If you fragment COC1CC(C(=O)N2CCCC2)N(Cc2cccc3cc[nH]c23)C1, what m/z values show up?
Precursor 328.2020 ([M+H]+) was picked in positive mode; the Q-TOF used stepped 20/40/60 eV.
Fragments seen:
#	mz	I %
1	77.0393	3
2	100.0765	10
3	103.0549	5
4	130.0660	100
5	197.1289	3
6	199.1446	41
7	211.1447	3
8	229.1342	4
9	328.2026	19
CCS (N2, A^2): 177.2
